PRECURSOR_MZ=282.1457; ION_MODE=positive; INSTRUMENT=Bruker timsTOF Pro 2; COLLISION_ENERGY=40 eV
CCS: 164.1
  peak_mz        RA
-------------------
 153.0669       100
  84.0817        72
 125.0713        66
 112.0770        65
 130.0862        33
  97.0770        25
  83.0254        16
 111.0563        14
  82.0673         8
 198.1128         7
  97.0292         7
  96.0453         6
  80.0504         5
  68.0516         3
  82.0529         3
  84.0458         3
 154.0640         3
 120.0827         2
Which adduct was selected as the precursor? [M+H]+
Q: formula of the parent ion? C13H20N3O4+
What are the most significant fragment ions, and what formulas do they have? 153.0669 C7H9N2O2+; 125.0713 C6H9N2O+; 84.0817 C5H10N+
Can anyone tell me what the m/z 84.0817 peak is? C5H10N+
Anyone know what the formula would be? C13H19N3O4
What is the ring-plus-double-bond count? 6
Compound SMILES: Cc1noc(CCCC(=O)N2CCC(C)(C(=O)O)C2)n1
Compound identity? 3-methyl-1-[4-(3-methyl-1,2,4-oxadiazol-5-yl)butanoyl]pyrrolidine-3-carboxylic acid
